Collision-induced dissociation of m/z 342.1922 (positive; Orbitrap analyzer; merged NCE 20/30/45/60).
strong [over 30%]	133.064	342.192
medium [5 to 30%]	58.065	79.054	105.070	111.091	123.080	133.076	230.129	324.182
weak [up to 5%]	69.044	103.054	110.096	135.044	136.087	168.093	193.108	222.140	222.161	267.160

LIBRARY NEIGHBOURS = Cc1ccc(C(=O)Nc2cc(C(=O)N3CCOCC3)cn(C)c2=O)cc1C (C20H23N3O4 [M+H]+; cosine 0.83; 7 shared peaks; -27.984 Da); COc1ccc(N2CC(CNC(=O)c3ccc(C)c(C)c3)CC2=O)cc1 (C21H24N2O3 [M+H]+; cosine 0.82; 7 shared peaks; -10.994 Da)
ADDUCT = [M+H]+
NEUTRAL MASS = 341.1852
CANDIDATE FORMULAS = C14H28FNO7 (-0.2 ppm), C18H23N5O2 (-0.7 ppm), C13H26F3N5S (-3.5 ppm); 15 CHNOPSFCl formulas within 5 ppm
FORMULA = C18H23N5O2
FRAGMENTS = 324.182 C18H22N5O+, 133.064 C9H9O+, 105.070 C8H9+, 79.054 C6H7+, 58.065 C3H8N+
NEUTRAL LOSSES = H2O (water) to 324.182
GROUPS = amide, methoxy, benzene ring, pyrrolidine
SMILES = CCc1ccc(C(=O)NCc2nc(OC)nc(N3CCCC3)n2)cc1
